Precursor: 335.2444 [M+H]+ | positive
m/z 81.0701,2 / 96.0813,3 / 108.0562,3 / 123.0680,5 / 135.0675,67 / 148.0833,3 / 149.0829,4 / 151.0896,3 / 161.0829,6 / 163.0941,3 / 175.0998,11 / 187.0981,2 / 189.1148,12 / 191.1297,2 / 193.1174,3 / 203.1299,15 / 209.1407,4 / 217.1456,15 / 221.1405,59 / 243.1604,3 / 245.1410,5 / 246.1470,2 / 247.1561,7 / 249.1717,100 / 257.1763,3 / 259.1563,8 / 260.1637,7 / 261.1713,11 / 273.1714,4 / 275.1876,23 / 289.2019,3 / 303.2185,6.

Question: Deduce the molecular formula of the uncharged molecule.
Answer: C18H30N4O2
Question: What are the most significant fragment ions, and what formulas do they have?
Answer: 275.1876 C15H23N4O+, 249.1717 C13H21N4O+, 221.1405 C11H17N4O+, 217.1456 C12H17N4+, 135.0675 C6H7N4+
Question: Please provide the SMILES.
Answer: COC1CCN(c2cc(N3CCC(C)(O)CC3)ncn2)CC1(C)C
Question: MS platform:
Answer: Bruker timsTOF Pro 2
Question: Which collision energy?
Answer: 60 eV
Question: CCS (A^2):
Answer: 187.9
